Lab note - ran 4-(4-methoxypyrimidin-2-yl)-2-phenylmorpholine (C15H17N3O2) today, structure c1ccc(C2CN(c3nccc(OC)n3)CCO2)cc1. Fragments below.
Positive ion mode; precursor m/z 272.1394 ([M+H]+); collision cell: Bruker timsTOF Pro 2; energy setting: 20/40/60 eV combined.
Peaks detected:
MZ: 77.039 83.061 91.055 103.055 109.040 128.055 129.065 136.051 144.077 150.067 152.082 226.098 228.114 254.129 272.140
Relative: 3 6 5 4 18 9 3 5 3 10 38 5 3 3 100
assignment: [C6H5+] [C4H7N2+] [C7H7+] [C8H7+] [C5H5N2O+] - - [C6H6N3O+] - [C7H8N3O+] [C7H10N3O+] [C13H12N3O+] [C13H14N3O+] [C15H16N3O+] [C15H18N3O2+]
Ion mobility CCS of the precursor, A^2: 163.7
